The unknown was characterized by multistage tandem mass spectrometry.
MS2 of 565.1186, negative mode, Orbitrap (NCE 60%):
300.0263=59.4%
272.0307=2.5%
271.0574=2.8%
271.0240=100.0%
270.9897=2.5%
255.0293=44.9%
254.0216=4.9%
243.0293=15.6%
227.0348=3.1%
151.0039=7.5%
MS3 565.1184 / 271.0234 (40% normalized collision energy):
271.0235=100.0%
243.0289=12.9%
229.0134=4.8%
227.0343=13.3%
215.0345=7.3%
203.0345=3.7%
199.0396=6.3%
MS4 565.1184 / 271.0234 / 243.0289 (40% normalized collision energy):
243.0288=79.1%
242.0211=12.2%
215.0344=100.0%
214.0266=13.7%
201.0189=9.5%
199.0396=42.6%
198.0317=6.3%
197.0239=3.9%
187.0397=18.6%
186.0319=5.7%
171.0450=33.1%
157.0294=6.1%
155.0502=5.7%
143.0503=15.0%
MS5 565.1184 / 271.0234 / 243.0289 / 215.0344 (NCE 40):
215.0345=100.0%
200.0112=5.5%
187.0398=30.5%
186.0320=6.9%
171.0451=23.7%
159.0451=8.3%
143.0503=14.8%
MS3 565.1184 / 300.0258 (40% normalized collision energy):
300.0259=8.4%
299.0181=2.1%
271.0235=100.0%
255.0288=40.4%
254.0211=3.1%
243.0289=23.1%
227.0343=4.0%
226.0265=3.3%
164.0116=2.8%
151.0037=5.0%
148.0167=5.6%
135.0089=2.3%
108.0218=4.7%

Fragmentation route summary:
C25H25O15-, minus C11H18O9 gives C14H7O6-, minus CO gives C13H7O5-, minus CO gives C12H7O4-
C25H25O15-, minus C10H17O8 gives C15H8O7-
{"adduct": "[M-H]-", "formula": "C25H26O15", "np_class": "Shikimates and Phenylpropanoids > Flavonoids > Flavonols", "name": "Quercetin 3-xylosyl-(1->2)-alpha-L-arabinofuranoside", "smiles": "O=c1c(OC2OC(CO)C(O)C2OC2OCC(O)C(O)C2O)c(-c2ccc(O)c(O)c2)oc2cc(O)cc(O)c12"}
